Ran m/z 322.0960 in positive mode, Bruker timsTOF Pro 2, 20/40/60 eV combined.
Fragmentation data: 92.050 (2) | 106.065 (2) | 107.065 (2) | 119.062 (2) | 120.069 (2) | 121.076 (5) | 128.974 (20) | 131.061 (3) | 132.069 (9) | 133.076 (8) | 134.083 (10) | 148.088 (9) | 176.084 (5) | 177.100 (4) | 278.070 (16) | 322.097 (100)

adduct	[M+H]+
formula	C15H16ClN3O3
groups	amide; aniline nitrogen; pyridine; morpholine; furan; aryl chloride
smiles	O=C(NCc1ccnc(N2CCOCC2)c1)c1ccc(Cl)o1
